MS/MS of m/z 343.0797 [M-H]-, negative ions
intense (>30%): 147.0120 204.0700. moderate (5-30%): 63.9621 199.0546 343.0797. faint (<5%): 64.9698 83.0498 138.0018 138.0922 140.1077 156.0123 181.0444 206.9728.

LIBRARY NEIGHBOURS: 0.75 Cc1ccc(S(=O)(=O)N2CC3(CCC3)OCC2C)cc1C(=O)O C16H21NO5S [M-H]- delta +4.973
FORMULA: C14H20N2O4S2
PRECURSOR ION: C14H19N2O4S2-
FRAGMENTS: 204.0700 C8H14NO3S-, 199.0546 C8H11N2O2S-, 147.0120 C5H7O3S-, 83.0498 C5H7O-, 63.9621 O2S-
GROUPS: sulfone, urea, morpholine, thiophene
SMILES: O=C(NCc1cccs1)N1CCOC2(CCS(=O)(=O)CC2)C1
INSTRUMENT: Orbitrap ID-X
COLLISION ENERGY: NCE 20%
